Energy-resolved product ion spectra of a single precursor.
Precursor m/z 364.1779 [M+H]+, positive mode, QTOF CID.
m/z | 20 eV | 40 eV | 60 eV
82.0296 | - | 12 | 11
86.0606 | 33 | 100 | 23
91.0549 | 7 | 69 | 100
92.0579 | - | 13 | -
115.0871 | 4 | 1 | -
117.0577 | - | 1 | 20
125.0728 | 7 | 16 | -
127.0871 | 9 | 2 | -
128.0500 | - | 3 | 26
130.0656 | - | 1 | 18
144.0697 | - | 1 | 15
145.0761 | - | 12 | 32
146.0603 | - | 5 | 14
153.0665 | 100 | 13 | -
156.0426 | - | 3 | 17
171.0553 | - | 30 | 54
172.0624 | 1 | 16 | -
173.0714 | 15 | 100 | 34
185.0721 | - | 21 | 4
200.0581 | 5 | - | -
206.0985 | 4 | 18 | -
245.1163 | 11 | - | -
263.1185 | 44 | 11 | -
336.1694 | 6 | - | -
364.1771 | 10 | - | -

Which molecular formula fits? C20H21N5O2. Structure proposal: CN(C)C(=O)Cn1cc(C(=O)Nc2ccccc2Cc2ccccc2)nn1.
